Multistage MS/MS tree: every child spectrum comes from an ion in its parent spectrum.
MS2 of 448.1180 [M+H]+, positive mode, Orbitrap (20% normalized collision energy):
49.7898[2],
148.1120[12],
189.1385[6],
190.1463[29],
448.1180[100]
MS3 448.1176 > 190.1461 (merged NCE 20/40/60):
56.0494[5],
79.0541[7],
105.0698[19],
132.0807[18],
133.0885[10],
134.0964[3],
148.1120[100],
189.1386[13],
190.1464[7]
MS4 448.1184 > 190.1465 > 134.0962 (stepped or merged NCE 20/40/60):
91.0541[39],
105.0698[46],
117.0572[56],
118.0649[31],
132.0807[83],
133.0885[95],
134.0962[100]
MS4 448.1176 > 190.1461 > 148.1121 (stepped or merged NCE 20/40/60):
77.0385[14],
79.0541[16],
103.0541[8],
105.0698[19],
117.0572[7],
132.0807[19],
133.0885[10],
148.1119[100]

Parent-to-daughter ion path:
C21H26N3O2S3+ -(C9H8NO2S3)-> C12H18N2+ -(C3H6N)-> C9H12N+
C21H26N3O2S3+ -(C9H8NO2S3)-> C12H18N2+ -(C2H4N)-> C10H14N+
Which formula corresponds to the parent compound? C21H25N3O2S3
Elucidated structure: Cc1nc(-c2cc(S(=O)(=O)N3CCN(c4cccc(C)c4C)CC3)c(C)s2)cs1
Annotated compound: 1-(2,3-DIMETHYLPHENYL)-4-{[2-METHYL-5-(2-METHYL-1,3-THIAZOL-4-YL)THIOPHEN-3-YL]SULFONYL}PIPERAZINE
